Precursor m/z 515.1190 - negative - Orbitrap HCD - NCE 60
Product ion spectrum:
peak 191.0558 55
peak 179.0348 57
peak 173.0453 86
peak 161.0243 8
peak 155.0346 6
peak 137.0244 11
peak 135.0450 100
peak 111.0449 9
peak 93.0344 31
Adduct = [M-H]-
Formula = C25H24O12
Smiles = O=C(C=Cc1ccc(O)c(O)c1)OC1CC(O)(C(=O)O)CC(O)C1OC(=O)C=Cc1ccc(O)c(O)c1
Main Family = Asteraceae
